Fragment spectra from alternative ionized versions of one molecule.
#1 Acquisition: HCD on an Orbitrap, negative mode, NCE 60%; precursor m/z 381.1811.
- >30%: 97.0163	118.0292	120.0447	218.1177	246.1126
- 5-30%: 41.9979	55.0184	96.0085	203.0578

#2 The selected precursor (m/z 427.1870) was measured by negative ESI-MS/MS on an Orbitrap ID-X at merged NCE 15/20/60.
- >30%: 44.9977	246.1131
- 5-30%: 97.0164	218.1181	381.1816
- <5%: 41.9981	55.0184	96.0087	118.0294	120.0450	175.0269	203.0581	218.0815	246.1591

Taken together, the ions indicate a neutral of 382.1884 from 381.1811 as [M-H]-; 382.1888 from 427.1870 as [M+HCOO]-.
Candidate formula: C22H26N2O4. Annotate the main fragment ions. from the [M-H]- precursor, 246.1126 C14H16NO3-; 218.1177 C13H16NO2-; 120.0447 C7H6NO-; 118.0292 C7H4NO-; 97.0163 C4H3NO2-. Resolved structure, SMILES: CCCOc1ccc(CNC(=O)C2CC(=O)N(c3ccc(OC)cc3)C2)cc1.
